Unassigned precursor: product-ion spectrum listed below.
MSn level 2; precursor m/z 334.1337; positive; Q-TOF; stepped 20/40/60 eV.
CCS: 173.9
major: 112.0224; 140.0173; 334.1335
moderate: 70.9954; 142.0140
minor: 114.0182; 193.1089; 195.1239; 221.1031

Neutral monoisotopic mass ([M+H]+): 334.1337 - 1.0073 = 333.1264 Da
Searched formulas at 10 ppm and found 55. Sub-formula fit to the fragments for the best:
C15H19N5O2S +1.4 ppm, 97%
C12H17F2N5O4 +4.7 ppm, 100%
C14H23NO6S +5.4 ppm, 100%
Same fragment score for C15H19N5O2S and C12H17F2N5O4; reported formula C15H19N5O2S (error +1.4 ppm, RDBE 9).
Top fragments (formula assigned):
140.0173 C6H6NOS+, loss of C9H14N4O
112.0224 C5H6NS+, loss of C10H14N4O2
Putative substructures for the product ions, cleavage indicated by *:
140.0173 *C(=O)c1sc(C)nc1C
112.0224 *c1sc(C)nc1C
The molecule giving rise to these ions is COc1ccnc(N2CCN(C(=O)c3sc(C)nc3C)CC2)n1 (C15H19N5O2S).
